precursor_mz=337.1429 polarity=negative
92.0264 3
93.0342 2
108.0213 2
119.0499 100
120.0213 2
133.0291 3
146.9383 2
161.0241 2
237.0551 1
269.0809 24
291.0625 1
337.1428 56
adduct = [M-H]-
neutral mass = 338.1518
candidate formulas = C22H23FS (-0.8 ppm), C16H31ClOS2 (-0.9 ppm), C9H23ClN10S (-4.3 ppm), C21H22O4 (-4.8 ppm); 29 CHNOPSFCl formulas within 5 ppm
formula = C21H22O4
class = Flavans
np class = Shikimates and Phenylpropanoids > Flavonoids
name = Bavachinin
smiles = c1(C2CC(=O)c3cc(CC=C(C)C)c(OC)cc3O2)ccc(O)cc1
reported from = Cullen corylifolium
instrument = Orbitrap ID-X
collision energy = merged NCE 20/30/60
